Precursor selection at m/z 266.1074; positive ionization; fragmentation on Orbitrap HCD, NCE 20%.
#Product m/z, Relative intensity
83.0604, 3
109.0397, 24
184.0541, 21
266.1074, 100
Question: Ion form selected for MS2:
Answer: [M+H]+
Question: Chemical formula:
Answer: C11H15N5OS
Question: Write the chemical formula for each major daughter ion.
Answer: 184.0541 C7H10N3OS+; 109.0397 C5H5N2O+
Question: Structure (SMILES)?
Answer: N(C(=O)c1ccnn1C)c1nnc(CC(C)C)s1
